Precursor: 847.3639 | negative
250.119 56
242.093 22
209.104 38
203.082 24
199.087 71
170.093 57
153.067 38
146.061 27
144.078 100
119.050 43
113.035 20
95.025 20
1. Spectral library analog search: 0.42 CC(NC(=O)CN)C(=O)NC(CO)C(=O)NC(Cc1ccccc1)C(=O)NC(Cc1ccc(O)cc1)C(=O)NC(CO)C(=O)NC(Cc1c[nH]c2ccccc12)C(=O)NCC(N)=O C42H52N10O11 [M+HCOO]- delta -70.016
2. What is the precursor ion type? [M+HCOO]-
3. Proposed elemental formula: C40H50N8O10
4. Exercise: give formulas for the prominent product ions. 250.119 C12H16N3O3-; 209.104 C9H13N4O2-; 199.087 C12H11N2O-; 170.093 C7H12N3O2-; 153.067 C7H9N2O2-; 146.061 C9H8NO-; 144.078 C5H10N3O2-; 119.050 C8H7O-
5. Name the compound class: Amino acids, peptides, and analogues
6. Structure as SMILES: CC(NC(=O)C(N)Cc1ccc(O)cc1)C(=O)NC(Cc1ccccc1)C(=O)NCC(=O)NC(Cc1ccc(O)cc1)C(=O)N1CCCC1C(=O)NC(CO)C(N)=O
7. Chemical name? Dermorphin
8. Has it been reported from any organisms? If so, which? Agalychnis callidryas
9. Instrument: Orbitrap ID-X
10. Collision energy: NCE 60
